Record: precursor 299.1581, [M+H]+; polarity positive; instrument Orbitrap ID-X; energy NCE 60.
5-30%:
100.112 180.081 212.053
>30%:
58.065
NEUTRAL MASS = 298.1504
CANDIDATE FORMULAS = C18H22N2S (+1.5 ppm), C15H23FN2OS (-2.3 ppm), C8H23N6O4P (-3.4 ppm); 13 CHNOPSFCl formulas within 5 ppm
FORMULA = C18H22N2S
FRAGMENTS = 212.053 C13H10NS+; 180.081 C13H10N+; 100.112 C6H14N+; 58.065 C3H8N+
DIAGNOSTIC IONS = 58.065 = dimethyliminium
CLASS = Organoheterocyclic compounds > Benzothiazines > Phenothiazines
NAME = trimeprazine
SMILES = CC(CN(C)C)CN1c2ccccc2Sc2ccccc21
